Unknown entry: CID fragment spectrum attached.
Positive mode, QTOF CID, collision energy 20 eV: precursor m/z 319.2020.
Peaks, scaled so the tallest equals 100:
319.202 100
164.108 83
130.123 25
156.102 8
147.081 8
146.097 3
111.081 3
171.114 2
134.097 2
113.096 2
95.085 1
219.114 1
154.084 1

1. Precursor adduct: [M+H]+
2. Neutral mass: 318.1943
3. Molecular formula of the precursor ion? C18H27N2O3+
4. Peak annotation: 164.108 C10H14NO+, 156.102 C8H14NO2+, 147.081 C10H11O+, 130.123 C7H16NO+
5. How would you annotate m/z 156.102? C8H14NO2+
6. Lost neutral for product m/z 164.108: C8H13NO2
7. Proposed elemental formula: C18H26N2O3
8. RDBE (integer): 7
9. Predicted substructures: urea, benzene ring
10. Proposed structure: c1ccc(C2OCCC2NC(=O)NCCC2CCCCO2)cc1
11. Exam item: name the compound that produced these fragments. 1-[2-(oxan-2-yl)ethyl]-3-(2-phenyloxolan-3-yl)urea
